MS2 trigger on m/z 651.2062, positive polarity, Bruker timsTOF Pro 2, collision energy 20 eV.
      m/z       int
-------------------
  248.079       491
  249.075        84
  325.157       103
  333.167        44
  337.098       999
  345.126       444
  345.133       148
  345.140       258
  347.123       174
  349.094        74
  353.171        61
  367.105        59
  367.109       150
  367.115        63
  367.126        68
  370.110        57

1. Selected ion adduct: [2M+Na]+
2. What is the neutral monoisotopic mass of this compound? 314.1089
3. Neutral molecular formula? C17H18N2O2S
4. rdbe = 10
